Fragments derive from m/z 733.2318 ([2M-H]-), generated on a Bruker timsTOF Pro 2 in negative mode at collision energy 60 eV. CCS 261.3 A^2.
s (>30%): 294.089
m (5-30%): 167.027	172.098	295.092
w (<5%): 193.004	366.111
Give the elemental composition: C18H22ClNO5. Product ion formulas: 294.089 C15H17ClNO3-; 172.098 C8H14NO3-; 167.027 C9H8ClO-. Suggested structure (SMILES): c1cc2c(cc1Cl)CC(C(=O)N(CCC(=O)O)C1CCOCC1)CO2.
